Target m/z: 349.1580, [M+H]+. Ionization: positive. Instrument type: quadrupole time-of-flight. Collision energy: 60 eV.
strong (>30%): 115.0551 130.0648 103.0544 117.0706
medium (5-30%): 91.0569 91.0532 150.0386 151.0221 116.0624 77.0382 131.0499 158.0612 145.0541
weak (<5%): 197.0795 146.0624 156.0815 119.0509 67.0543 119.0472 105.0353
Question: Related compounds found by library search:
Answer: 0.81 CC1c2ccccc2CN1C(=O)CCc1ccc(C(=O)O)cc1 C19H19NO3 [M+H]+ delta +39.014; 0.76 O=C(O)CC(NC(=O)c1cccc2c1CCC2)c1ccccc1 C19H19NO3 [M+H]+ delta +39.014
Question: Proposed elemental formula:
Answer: C18H24N2O3S
Question: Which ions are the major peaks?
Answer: 130.0648 C9H8N+; 115.0551 C9H7+; 103.0544 C8H7+
Question: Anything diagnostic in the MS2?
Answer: 91.0532 = benzyl/tropylium, 77.0382 = phenyl
Question: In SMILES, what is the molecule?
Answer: CN(C)S(=O)(=O)c1cccc2c1CCN(C(=O)CC1C=CCC1)C2
Question: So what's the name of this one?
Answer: 2-[2-(cyclopent-2-en-1-yl)acetyl]-N,N-dimethyl-1,2,3,4-tetrahydroisoquinoline-5-sulfonamide
